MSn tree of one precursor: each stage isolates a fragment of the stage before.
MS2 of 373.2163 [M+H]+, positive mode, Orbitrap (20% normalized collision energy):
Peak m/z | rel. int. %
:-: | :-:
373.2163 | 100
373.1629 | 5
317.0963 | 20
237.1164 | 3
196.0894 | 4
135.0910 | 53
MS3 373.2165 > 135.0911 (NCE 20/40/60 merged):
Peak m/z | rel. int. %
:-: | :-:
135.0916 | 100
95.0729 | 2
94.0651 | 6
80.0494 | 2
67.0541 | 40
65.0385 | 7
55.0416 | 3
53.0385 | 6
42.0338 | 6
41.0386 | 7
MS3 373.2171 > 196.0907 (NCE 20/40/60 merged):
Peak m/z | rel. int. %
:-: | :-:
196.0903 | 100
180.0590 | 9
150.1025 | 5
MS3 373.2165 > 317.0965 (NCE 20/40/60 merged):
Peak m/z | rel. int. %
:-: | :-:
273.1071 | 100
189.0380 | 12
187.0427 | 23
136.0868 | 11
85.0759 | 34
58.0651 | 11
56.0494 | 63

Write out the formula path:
C19H29N6S+ -(C11H18N4S)-> C8H11N2+
C19H29N6S+ -(C10H15N3)-> C9H14N3S+
Deduce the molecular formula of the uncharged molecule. C19H28N6S. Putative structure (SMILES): CSc1nc(C)c(C)c(N2CCN(Cc3c4c(nn3C)CCC4)CC2)n1.
